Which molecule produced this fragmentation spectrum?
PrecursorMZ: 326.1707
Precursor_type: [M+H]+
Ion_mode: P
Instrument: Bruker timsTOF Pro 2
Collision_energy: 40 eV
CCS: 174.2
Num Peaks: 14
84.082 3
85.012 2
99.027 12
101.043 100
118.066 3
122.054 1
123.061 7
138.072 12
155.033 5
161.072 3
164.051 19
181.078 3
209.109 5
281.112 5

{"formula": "C16H24FN3OS", "groups": "tertiary amine, urea, thioether, benzene ring, aryl fluoride", "smiles": "CN(C)Cc1cc(CNC(=O)NC2CCCSC2)ccc1F"}
